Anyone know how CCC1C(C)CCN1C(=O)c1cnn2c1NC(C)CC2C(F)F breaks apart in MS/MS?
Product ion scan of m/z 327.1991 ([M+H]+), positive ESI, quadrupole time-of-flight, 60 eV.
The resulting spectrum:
big peaks (> 30 %): 94.0404	136.0516	214.0799 | mid-size peaks (5–30 %): 80.0307	80.0498	81.0452	93.0089	108.0451	110.0354	112.1127	114.1285	122.0360	172.0323	188.1004 | small peaks (≤ 5 %): 95.0250	108.0560	120.0560	124.0313	152.0262	216.0958
